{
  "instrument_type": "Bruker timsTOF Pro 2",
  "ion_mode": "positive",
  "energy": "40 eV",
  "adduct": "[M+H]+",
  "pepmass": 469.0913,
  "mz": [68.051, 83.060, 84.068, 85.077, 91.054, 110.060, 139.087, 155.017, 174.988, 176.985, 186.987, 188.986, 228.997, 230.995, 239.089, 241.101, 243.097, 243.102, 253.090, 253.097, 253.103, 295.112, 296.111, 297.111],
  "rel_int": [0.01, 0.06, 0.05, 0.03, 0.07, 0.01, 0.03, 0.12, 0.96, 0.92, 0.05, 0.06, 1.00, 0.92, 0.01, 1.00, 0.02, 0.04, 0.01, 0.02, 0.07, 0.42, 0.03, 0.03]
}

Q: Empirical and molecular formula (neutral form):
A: C19H25BrN4O3S
Q: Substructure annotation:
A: amide; sulfonamide; benzene ring; piperazine; pyrazole; aryl bromide
Q: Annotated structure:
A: Cc1ccc(S(=O)(=O)N2CCN(C(=O)CCn3nc(C)c(Br)c3C)CC2)cc1
